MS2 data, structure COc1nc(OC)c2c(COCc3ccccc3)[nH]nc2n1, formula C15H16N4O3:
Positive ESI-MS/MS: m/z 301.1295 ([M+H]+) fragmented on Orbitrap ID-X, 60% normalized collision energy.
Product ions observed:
{"productMz": [165.066, 150.042, 133.039, 105.044, 91.054, 80.049, 72.044, 53.038], "RelativeIntensity": [0.451, 0.162, 0.228, 0.313, 1.000, 0.513, 0.513, 0.548], "ann": ["", "", "", "", "C7H7+", "", "", ""]}
